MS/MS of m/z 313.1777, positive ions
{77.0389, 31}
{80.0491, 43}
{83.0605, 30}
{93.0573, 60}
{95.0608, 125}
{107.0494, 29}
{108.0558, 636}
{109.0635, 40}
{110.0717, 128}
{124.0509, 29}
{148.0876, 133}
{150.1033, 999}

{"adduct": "[M+H-H2O]+", "formula": "C16H22N6O2", "fragments": "150.1033 C8H12N3+; 148.0876 C8H10N3+; 110.0717 C5H8N3+; 108.0558 C5H6N3+; 95.0608 C5H7N2+; 83.0605 C4H7N2+; 80.0491 C5H6N+", "smiles": "Cn1cc(N2CCCC(n3cc(CC(O)C4CC4)nn3)C2=O)cn1", "name": "3-[4-(2-cyclopropyl-2-hydroxyethyl)-1H-1,2,3-triazol-1-yl]-1-(1-methyl-1H-pyrazol-4-yl)piperidin-2-one", "instrument": "Bruker timsTOF Pro 2", "collision_energy": "60 eV", "ccs": "178.1"}
